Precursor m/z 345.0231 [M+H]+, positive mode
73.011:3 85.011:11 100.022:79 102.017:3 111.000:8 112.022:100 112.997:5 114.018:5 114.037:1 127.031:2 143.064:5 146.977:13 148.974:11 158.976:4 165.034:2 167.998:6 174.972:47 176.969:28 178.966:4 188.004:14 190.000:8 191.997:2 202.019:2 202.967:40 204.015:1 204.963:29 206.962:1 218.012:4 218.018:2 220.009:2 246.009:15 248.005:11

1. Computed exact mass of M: 344.0153
2. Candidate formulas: C15H3F3N4O3 (+0.3 ppm), C14H14Cl2N2O2S (+1.5 ppm), C19H11Cl2FO (-3.7 ppm); 141 CHNOPSFCl formulas within 10 ppm
3. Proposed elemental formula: C14H14Cl2N2O2S
4. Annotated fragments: 246.009 C10H10Cl2NO2+, 218.012 C9H10Cl2NO+, 188.004 C8H8Cl2N+, 158.976 C7H5Cl2+, 143.064 C6H11N2S+, 112.022 C5H6NS+, 111.000 C6H4Cl+, 100.022 C4H6NS+
5. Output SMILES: Cc1ncsc1CN(C)C(C(=O)O)c1cccc(Cl)c1Cl
6. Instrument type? Bruker timsTOF Pro 2
7. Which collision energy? 40 eV
8. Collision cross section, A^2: 173.0
